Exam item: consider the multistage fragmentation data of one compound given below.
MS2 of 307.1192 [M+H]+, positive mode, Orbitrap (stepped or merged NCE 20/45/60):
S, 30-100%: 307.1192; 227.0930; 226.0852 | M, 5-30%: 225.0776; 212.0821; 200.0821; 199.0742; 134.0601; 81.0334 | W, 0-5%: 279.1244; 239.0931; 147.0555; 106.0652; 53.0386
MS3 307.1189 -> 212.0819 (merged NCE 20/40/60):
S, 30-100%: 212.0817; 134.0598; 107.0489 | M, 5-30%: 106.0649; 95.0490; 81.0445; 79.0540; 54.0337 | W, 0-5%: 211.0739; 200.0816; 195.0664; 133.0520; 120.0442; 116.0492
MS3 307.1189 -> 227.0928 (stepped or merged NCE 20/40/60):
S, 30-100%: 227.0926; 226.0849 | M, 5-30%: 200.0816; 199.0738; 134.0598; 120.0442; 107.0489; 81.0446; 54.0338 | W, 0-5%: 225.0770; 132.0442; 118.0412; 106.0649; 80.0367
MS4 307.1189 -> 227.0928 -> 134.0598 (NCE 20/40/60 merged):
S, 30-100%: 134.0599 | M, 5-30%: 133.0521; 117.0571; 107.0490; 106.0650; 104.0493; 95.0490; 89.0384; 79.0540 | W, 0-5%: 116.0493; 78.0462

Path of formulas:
C17H15N4O2+ -(C5H5NO)-> C12H10N3O+
C17H15N4O2+ -(C5H4O)-> C12H11N4O+
FORMULA: C17H14N4O2
NAME: IRAK inhibitor 2
SMILES: Oc1ccc(-c2cnc3ccc(NCc4ccco4)nn23)cc1
